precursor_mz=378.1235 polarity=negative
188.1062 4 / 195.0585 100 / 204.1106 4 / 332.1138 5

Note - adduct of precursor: [M+HCOO]-. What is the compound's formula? C17H20ClN3O2. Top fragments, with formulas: 195.0585 C11H12ClO-, 188.1062 C12H14NO-. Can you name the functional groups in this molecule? amide, benzene ring, pyrazole, aryl chloride. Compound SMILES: Cn1cc(C(=O)NCC2(c3cccc(Cl)c3)CCOCC2)cn1. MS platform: Bruker timsTOF Pro 2. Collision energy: 40 eV. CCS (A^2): 188.5.
